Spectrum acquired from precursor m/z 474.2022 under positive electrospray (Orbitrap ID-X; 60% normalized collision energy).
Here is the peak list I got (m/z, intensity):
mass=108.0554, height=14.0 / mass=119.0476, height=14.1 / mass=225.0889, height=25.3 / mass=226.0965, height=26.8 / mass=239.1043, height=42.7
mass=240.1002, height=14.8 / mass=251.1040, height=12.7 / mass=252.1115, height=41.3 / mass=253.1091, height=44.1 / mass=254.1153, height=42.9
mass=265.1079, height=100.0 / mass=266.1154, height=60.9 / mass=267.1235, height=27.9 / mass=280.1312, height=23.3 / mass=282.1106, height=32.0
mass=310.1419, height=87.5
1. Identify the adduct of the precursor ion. [M+H]+
2. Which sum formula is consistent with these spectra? C20H27N9O3S
3. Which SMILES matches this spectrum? CS(=O)(=O)N1CCN(Cc2cn3cc(-c4cnc(N)nc4)nc(N4CCOCC4)c3n2)CC1
